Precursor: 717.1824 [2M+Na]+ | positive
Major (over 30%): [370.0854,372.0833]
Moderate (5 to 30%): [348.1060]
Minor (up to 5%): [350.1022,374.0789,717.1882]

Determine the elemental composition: C15H22ClNO4S. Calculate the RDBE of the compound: 5. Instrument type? Bruker timsTOF Pro 2. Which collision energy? 20 eV. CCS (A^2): 252.9.
